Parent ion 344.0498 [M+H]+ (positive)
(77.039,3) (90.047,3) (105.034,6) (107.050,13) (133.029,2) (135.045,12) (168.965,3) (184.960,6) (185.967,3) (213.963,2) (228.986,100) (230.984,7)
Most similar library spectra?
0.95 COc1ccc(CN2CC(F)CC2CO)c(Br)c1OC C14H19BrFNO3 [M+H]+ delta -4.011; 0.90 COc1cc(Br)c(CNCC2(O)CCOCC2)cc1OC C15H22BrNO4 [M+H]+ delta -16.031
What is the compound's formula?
C14H18BrNO4
Proposed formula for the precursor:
C14H19BrNO4+
Give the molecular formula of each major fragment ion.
228.986 C9H10BrO2+; 185.967 C7H7BrO+; 184.960 C7H6BrO+; 135.045 C8H7O2+; 107.050 C7H7O+; 105.034 C7H5O+; 77.039 C6H5+
Identify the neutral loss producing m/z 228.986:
C5H9NO2
What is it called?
1-[(2-bromo-3,4-dimethoxyphenyl)methyl]pyrrolidine-2-carboxylic acid
Annotated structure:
COc1ccc(CN2CCCC2C(=O)O)c(Br)c1OC
Instrument:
Bruker timsTOF Pro 2
Energy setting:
20/40/60 eV combined
Collision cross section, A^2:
165.9
